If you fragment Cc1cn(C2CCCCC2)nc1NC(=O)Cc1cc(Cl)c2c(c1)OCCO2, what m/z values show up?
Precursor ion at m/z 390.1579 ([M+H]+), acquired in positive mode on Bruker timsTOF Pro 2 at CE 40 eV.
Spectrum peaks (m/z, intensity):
98.072 122
183.022 999
290.070 56
308.081 87
Collision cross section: 192.4
